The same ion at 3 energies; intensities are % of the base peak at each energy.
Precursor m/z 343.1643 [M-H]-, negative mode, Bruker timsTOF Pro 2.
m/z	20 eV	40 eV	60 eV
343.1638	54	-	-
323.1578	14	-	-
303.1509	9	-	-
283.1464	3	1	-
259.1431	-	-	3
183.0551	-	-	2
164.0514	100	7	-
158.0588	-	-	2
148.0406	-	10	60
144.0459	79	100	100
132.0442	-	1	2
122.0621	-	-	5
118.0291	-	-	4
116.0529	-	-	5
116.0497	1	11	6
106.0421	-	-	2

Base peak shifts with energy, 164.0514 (C9H7FNO-) first, then 144.0459 (C9H6NO-) at the top of the ramp.
Formula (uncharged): C17H23F3N2O2
Name: (2S,4S)-1,2-dimethyl-N-[4-methyl-2-(2,2,2-trifluoroethoxy)phenyl]piperidine-4-carboxamide
Connectivity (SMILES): Cc1ccc(NC(=O)C2CCN(C)C(C)C2)c(OCC(F)(F)F)c1
